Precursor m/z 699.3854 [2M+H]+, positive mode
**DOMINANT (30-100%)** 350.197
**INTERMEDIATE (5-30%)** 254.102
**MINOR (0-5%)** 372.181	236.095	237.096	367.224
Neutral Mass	349.1889
Formula	C19H27NO5
Fragments	350.197 C19H28NO5+; 254.102 C12H16NO5+
Rdbe	7
Smiles	OC(=O)c1oc(C(=O)N2CCC(OC3CCC(C)CC3)CC2)cc1C
Instrument	Bruker timsTOF Pro 2
Collision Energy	20 eV
Ccs	278.4
